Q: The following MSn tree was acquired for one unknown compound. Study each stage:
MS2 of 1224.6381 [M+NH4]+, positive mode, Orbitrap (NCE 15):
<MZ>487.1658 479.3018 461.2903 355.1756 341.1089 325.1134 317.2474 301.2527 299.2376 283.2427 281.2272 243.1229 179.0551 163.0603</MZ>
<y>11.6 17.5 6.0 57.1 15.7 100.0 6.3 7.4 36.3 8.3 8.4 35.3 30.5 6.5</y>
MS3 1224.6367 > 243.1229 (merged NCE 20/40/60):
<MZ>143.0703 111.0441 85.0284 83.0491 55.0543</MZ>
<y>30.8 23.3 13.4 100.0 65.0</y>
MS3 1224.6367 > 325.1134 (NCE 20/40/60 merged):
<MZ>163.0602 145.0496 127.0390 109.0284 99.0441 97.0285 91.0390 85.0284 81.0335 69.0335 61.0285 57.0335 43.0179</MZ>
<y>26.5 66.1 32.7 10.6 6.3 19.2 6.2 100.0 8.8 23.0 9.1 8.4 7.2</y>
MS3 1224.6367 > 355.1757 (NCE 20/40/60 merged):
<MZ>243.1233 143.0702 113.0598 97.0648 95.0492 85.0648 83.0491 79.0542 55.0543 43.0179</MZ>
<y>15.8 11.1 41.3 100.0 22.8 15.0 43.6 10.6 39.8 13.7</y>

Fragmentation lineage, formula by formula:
C58H98NO26+ -(C46H79NO21)-> C12H19O5+
C58H98NO26+ -(C46H77NO16)-> C12H21O10+
C58H98NO26+ -(C40H71NO19)-> C18H27O7+
Formula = C58H94O26
Np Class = Terpenoids > Steroids
Smiles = CC=C(C)C(=O)OC1C(C)OC(OC2C(C)OC(OC3CCC4(C)C(=CCC5C4CCC4(C)C(C(C)OC6OC(COC7OC(COC8OC(CO)C(O)C(O)C8O)C(O)C(O)C7O)C(O)C(O)C6O)CCC54O)C3)CC2OC)C(O)C1OC
Main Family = Apocynaceae
